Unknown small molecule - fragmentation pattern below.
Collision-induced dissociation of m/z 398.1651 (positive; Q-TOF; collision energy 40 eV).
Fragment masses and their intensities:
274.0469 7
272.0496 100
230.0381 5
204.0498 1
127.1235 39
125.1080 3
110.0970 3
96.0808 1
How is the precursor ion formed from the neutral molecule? [M+H]+
Exact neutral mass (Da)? 397.1572
Elemental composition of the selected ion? C20H24N5O2S+
Identify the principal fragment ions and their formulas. 274.0469 C16H8N3S+, 272.0496 C13H10N3O2S+, 230.0381 C11H8N3OS+, 127.1235 C7H15N2+, 110.0970 C7H12N+
Identify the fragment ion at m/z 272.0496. C13H10N3O2S+
What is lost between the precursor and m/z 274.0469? C4H16N2O2
So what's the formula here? C20H23N5O2S
Rings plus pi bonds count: 12
Which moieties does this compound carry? lactam, secondary amine, urea, benzene ring, piperidine, pyrrolidine, thiazole
What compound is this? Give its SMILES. N1(C(=O)Nc2nc(-c3ccc4c(c3)CCC(=O)N4)cs2)CCC2CNCC2C1
